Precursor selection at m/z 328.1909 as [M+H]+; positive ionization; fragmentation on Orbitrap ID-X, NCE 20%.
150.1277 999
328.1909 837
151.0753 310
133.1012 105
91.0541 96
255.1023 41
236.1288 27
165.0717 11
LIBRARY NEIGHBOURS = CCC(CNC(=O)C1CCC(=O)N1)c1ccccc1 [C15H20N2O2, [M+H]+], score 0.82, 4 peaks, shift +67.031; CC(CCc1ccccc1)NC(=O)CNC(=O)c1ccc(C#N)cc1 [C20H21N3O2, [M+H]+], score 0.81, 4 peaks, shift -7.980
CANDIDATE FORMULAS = C20H25NO3 (+0.5 ppm), C18H27F2NS (+1.2 ppm), C10H23F2N7O3 (+1.8 ppm), C14H26N5O2P (+3.7 ppm), C15H25F4NO2 (+4.5 ppm); 14 CHNOPSFCl formulas within 5 ppm
FORMULA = C20H25NO3
DIAGNOSTIC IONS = 91.0541 = benzyl/tropylium
SMILES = COc1ccc(CC(=O)NCCCCc2ccccc2)cc1OC
NAME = 2-(3,4-dimethoxyphenyl)-N-(4-phenylbutyl)acetamide
